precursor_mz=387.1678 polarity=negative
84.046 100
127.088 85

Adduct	[M+HCOO]-
Neutral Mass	342.1692
Formula	C18H22N4O3
Smiles	CNC(=O)C1CCN(C(=O)NCc2coc(-c3ccc(C)cc3)n2)C1
Instrument	Bruker timsTOF Pro 2
Collision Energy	60 eV
Ccs	204.1
